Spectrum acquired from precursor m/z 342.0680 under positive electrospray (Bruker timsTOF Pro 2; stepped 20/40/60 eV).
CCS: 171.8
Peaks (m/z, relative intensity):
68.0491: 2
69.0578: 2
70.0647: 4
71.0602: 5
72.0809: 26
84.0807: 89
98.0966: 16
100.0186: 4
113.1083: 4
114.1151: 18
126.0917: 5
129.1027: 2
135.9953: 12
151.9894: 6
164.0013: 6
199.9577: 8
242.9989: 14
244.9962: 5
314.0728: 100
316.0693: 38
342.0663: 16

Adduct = [M+H]+
Neutral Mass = 341.0601
Formula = C14H16ClN3O3S
Neutral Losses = CO (carbon monoxide) to 314.0728
Smiles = CCCC1C(=O)NCCN1S(=O)(=O)c1ccc(Cl)cc1C#N
